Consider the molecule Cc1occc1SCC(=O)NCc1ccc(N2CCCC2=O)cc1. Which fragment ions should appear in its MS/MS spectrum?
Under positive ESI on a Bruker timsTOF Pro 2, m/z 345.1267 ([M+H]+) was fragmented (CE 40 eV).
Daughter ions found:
(106.066 9) <C7H8N+>; (131.087 8) <C10H11+>; (162.090 2) <C10H12NO+>; (174.092 100) <C11H12NO+>
Ion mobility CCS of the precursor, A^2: 174.9
